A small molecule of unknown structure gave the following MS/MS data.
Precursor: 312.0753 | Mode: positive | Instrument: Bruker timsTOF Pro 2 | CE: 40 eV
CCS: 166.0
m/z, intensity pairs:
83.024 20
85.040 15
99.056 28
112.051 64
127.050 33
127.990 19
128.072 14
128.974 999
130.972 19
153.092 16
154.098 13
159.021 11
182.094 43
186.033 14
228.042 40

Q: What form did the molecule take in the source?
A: [M+H]+
Q: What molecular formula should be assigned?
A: C13H14ClN3O4
Q: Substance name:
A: (2R,6R)-4-(5-chlorofuran-2-carbonyl)-2-methyl-6-(5-methyl-1,3,4-oxadiazol-2-yl)morpholine
Q: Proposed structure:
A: c1cc(C(=O)N2CC(C)OC(c3nnc(C)o3)C2)oc1Cl
